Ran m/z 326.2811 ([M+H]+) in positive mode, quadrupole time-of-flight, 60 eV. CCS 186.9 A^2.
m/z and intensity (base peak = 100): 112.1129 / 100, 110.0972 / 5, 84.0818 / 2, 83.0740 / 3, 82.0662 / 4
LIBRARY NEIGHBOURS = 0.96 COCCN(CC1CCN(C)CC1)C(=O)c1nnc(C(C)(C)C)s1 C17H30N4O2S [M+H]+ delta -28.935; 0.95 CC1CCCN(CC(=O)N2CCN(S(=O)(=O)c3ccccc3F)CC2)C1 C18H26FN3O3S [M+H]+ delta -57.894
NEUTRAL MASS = 325.2729
CANDIDATE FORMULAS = C18H35N3O2 (+2.8 ppm), C11H32FN9O (+7.5 ppm), C13H33F2N7 (-8.4 ppm), C23H35N (-9.6 ppm)
FORMULA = C18H35N3O2
DIAGNOSTIC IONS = 84.0818 = tetrahydropyridinium (piperidine type)
RDBE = 3
GROUPS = tertiary amine; urea; piperidine
SMILES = C1(C)CCCCC1OCCNC(=O)N(C)CC1CCN(C)CC1
